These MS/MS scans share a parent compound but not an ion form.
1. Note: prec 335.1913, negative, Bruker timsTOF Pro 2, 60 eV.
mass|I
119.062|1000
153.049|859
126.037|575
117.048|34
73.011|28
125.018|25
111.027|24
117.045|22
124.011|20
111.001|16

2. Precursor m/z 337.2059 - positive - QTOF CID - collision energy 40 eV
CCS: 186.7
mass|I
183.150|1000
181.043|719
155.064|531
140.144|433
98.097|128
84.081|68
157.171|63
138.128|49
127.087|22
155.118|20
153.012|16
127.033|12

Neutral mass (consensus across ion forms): 336.1986 from 335.1913 as [M-H]-; 336.1986 from 337.2059 as [M+H]+
Question: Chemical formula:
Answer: C17H28N4OS
Question: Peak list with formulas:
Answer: from the [M-H]- precursor, 153.049 C7H9N2S-, 126.037 C6H8NS-, 119.062 C7H7N2-
Question: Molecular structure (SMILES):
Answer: CCCCN1CCC(NC(=O)Nc2nc3c(s2)CCCC3)CC1
Question: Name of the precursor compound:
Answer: 1-(1-butylpiperidin-4-yl)-3-(4,5,6,7-tetrahydro-1,3-benzothiazol-2-yl)urea
